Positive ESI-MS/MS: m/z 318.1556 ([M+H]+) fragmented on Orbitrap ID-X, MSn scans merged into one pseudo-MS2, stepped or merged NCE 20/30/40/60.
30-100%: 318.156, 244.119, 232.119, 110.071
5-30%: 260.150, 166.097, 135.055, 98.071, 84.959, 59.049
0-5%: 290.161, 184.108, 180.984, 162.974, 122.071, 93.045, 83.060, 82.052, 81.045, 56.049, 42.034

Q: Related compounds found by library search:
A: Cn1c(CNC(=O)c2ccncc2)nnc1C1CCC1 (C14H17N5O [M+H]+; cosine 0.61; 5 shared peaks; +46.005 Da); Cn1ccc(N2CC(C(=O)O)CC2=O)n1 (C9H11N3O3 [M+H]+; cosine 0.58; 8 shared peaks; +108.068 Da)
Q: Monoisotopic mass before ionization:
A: 317.1488
Q: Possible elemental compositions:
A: C11H24FNO8 (-0.9 ppm), C10H20ClN9O (+1.2 ppm), C15H19N5O3 (-1.5 ppm), C8H25ClN7O2P (-4.0 ppm), C10H22F3N5OS (-4.4 ppm); 17 CHNOPSFCl formulas within 5 ppm
Q: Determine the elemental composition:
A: C15H19N5O3
Q: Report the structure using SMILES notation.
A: c12c([nH]c(-n3nc(C)cc3NC(=O)COCC)nc1=O)CCC2
